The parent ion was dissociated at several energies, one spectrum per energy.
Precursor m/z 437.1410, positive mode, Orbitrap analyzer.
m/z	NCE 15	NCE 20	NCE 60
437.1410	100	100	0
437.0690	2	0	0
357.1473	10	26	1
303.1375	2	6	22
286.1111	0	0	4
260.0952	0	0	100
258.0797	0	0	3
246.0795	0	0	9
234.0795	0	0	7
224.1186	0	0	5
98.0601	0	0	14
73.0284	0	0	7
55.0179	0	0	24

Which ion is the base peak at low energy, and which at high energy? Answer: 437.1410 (C20H26ClN4O3S+) and 260.0952 (C14H15ClN3+), respectively.
Q: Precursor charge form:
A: [M+H]+
Q: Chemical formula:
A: C20H25ClN4O3S
Q: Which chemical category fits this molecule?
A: Diazinanes / Piperazines
Q: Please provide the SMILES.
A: Cc1cnc(-c2cc(N3CCN(C(=O)CCS(C)(=O)=O)CC3)ncc2Cl)c(C)c1
